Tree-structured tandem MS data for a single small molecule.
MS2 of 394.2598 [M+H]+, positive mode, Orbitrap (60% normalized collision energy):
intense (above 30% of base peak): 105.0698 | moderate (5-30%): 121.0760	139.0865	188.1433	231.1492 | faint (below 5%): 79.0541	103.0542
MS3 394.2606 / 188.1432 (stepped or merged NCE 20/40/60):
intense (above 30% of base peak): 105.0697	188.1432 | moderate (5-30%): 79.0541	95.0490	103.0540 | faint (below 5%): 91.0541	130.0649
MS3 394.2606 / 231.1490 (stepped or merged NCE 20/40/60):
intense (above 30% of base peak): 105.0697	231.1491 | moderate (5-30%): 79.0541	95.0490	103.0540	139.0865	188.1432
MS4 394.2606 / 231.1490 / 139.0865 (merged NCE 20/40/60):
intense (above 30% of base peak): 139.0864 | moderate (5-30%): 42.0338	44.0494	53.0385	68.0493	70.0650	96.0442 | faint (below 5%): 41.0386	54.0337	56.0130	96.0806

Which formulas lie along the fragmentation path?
C23H32N5O+, minus C10H14N4O gives C13H18N+
C23H32N5O+, minus C9H13N3 gives C14H19N2O+, minus C7H8 gives C7H11N2O+
- Write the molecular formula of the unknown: C23H31N5O
- What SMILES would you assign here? O=C(NC1CCN(CCc2ccccc2)CC1)N1CCN(c2ccccn2)CC1
